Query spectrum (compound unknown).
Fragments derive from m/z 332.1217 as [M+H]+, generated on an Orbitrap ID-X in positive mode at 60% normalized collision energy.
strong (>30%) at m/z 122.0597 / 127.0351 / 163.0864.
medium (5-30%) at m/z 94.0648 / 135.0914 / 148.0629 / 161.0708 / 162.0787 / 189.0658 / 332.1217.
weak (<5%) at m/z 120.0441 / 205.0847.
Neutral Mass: 331.1132
Precursor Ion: C17H16F2N3O2+
Fragments: 163.0864 C9H11N2O+, 162.0787 C9H10N2O+, 161.0708 C9H9N2O+, 148.0629 C8H8N2O+, 127.0351 C7H5F2+
Formula: C17H15F2N3O2
Rdbe: 11
Groups: amide; benzene ring; pyridine; aryl fluoride
Smiles: c1c(F)cc(CNC(=O)c2cc3c(=O)n(C)ccc3n2C)cc1F
Name: N-[(3,5-DIFLUOROPHENYL)METHYL]-1,5-DIMETHYL-4-OXO-1H,4H,5H-PYRROLO[3,2-C]PYRIDINE-2-CARBOXAMIDE
